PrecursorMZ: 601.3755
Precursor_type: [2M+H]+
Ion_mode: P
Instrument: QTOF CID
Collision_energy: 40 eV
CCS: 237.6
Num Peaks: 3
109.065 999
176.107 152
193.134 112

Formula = C18H24N2O2
Smiles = c1(CNCc2ccc(CC)o2)cccc(NC(=O)C(C)C)c1
